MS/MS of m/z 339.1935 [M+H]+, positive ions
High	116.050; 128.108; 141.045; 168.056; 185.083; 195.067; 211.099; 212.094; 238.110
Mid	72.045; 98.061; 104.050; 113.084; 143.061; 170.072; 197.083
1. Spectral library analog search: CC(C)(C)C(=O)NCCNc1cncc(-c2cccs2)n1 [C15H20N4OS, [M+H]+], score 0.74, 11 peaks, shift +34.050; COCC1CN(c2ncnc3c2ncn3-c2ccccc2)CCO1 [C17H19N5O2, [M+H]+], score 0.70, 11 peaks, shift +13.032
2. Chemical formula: C18H22N6O
3. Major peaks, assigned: 238.110 C13H12N5+, 212.094 C11H10N5+, 128.108 C7H14NO+
4. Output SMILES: CC(C)(C)C(=O)NCCNc1ncnc2c1ncn2-c1ccccc1
5. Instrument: Bruker timsTOF Pro 2
6. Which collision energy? 60 eV
7. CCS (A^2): 187.9
